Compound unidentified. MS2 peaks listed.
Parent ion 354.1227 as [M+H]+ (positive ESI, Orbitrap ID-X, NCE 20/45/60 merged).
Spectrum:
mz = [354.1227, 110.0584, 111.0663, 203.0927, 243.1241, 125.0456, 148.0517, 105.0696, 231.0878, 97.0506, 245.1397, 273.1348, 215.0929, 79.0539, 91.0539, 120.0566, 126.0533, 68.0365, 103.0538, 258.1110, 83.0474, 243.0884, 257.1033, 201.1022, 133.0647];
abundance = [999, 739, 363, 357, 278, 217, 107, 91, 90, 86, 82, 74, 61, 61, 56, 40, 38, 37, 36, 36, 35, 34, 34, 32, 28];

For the [M+H]+ case the neutral comes to 354.1227 - 1.0073 = 353.1154 Da.
Of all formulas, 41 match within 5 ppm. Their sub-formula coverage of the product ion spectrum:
C14H19N5O4S -1.0 ppm, 100%
C12H13F2N9O2 -1.7 ppm, 95%
C13H17FN7O2P -3.2 ppm, 100%
C14H17ClFN7O -3.7 ppm, 98%
Candidate C14H19N5O4S preferred (-1.0 ppm, RDBE 8); candidates such as C13H17FN7O2P achieve the same coverage only with more heteroatom kinds.
Interpretation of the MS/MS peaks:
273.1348 C14H17N4O2+, loss of H3NO2S
245.1397 C13H17N4O+, loss of CH3NO3S
243.1241 C13H15N4O+, loss of CH5NO3S
231.0878 C11H11N4O2+, loss of C3H9NO2S
203.0927 C10H11N4O+, loss of C4H9NO3S
125.0456 C4H5N4O+, loss of C10H15NO3S
111.0663 C4H7N4+, loss of C10H13NO4S
110.0584 C4H6N4+, loss of C10H14NO4S
97.0506 C3H5N4+, loss of C11H15NO4S
Substructure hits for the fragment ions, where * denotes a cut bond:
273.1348 *c1cc(Oc2cnc(N)nc2N)c(C(C)C)cc1OC
245.1397 *c1cc(Oc2cnc(N)nc2N)c(C(C)C)cc1*
243.1241 *c1cc(Oc2cnc(N)nc2N)c(C(C)C)cc1*
231.0878 *c1cc(Oc2cnc(N)nc2N)c(*)cc1OC
Hit: Gefapixant, C14H19N5O4S, c1nc(N)nc(N)c1Oc1cc(S(N)(=O)=O)c(OC)cc1C(C)C
